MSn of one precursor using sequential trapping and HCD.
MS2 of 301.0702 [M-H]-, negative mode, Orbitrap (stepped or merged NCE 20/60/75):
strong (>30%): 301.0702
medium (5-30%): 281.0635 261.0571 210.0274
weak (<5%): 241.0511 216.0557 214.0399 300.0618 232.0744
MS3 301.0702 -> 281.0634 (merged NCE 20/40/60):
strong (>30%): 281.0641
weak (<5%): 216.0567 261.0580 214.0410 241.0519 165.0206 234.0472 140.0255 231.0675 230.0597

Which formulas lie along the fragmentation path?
C15H8F3N4- -(FH)-> C15H7F2N4-
Formula	C15H9F3N4
Smiles	FC(F)(F)c1nc2ccc(-c3nc4ccccc4[nH]3)cc2[nH]1
